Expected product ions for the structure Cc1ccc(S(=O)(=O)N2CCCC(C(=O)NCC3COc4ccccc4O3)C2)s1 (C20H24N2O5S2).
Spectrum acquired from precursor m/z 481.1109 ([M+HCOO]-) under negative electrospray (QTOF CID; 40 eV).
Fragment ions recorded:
strong (>30%): 109.0299 [C6H5O2-] 127.0882 [C6H11N2O-] 275.1407 [C15H19N2O3-] 287.0540
medium (5-30%): 97.0120 [C5H5S-] 98.0614 [C5H8NO-] 160.9736 [C5H5O2S2-] 175.9847 [C5H6NO2S2-] 191.0488 [C6H11N2O3S-] 202.0016 244.0468 [C10H14NO2S2-] 435.1047 [C20H23N2O5S2-]
weak (<5%): 135.0443 [C8H7O2-] 136.0757 [C8H10NO-] 246.1150 [C14H16NO3-]
Ion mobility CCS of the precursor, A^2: 208.9
